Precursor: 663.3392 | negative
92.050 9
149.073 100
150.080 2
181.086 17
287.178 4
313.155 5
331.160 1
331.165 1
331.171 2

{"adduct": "[2M-H]-", "formula": "C18H24N2O4", "precursor_ion": "C36H47N4O8-", "fragments": "313.155 C18H21N2O3-, 287.178 C17H23N2O2-, 181.086 C10H13O3-, 149.073 C8H9N2O-, 92.050 C6H6N-", "smiles": "CNC(=O)c1ccc(NC(=O)CC2(C(=O)O)CCCCCC2)cc1", "name": "1-({[4-(methylcarbamoyl)phenyl]carbamoyl}methyl)cycloheptane-1-carboxylic acid", "instrument": "Bruker timsTOF Pro 2", "collision_energy": "60 eV", "ccs": "253.6"}
